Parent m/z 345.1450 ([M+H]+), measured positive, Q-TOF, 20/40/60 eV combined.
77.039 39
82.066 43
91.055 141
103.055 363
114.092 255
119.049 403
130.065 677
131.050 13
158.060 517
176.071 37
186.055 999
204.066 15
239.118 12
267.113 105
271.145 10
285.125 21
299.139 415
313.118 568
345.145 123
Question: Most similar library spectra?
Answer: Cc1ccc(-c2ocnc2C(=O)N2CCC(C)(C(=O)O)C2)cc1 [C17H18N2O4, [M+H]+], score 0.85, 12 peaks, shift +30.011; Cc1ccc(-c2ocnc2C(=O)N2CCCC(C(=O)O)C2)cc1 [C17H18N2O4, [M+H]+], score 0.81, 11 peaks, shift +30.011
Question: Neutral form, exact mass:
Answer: 344.1372
Question: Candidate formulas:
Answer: C18H20N2O5 (+1.5 ppm), C15H27ClF2O2S (-3.2 ppm), C11H23ClF2N6S (+4.6 ppm), C13H26FO7P (-6.7 ppm), C14H21F5N2S (+9.2 ppm); 73 CHNOPSFCl formulas within 10 ppm
Question: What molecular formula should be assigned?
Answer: C18H20N2O5
Question: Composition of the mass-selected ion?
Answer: C18H21N2O5+
Question: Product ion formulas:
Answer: 313.118 C17H17N2O4+, 299.139 C17H19N2O3+, 267.113 C16H15N2O2+, 186.055 C11H8NO2+, 158.060 C10H8NO+, 130.065 C9H8N+, 114.092 C6H12NO+, 91.055 C7H7+
Question: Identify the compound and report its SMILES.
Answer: COCC1(C(=O)O)CCCN1C(=O)c1ncoc1-c1ccc(C)cc1
Question: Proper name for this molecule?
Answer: 2-(methoxymethyl)-1-[5-(4-methylphenyl)-1,3-oxazole-4-carbonyl]pyrrolidine-2-carboxylic acid
